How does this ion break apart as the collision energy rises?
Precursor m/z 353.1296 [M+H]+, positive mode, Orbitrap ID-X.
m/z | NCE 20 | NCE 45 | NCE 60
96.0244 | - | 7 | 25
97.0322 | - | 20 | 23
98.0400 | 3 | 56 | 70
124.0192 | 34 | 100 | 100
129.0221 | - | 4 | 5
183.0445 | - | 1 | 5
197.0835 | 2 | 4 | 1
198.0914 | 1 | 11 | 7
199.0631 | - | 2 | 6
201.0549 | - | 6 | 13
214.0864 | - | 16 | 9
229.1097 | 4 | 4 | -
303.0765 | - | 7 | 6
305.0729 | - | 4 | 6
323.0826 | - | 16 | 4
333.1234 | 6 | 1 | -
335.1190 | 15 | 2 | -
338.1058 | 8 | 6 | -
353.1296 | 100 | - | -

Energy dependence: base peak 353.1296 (C20H18FN2O3+) at low CE -> 124.0192 (C6H3FNO+) at high CE.
Which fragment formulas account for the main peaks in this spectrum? 335.1190 C20H16FN2O2+, 323.0826 C18H12FN2O3+, 214.0864 C13H12NO2+, 198.0914 C13H12NO+, 124.0192 C6H3FNO+, 98.0400 C5H5FN+, 97.0322 C5H4FN+, 96.0244 C5H3FN+
Neutral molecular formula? C20H17FN2O3
Name: Synta66
Deduced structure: COc1ccc(OC)c(-c2ccc(NC(=O)c3ccncc3F)cc2)c1
